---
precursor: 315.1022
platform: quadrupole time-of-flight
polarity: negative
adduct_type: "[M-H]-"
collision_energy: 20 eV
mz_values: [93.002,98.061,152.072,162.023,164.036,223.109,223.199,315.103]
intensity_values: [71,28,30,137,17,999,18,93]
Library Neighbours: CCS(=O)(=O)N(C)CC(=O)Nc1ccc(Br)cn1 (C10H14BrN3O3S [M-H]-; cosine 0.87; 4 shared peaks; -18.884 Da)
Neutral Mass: 316.1093
Candidate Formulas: C13H20N2O5S (+0.6 ppm), C12H22ClFO6 (+1.8 ppm), C8H21ClN6O3S (+3.3 ppm), C14H16N6OS (-3.6 ppm), C9H22ClN4O4P (+8.7 ppm); 63 CHNOPSFCl formulas within 10 ppm
Formula: C13H20N2O5S
Smiles: CCS(=O)(=O)N(C)CC(=O)Nc1cc(OC)cc(OC)c1
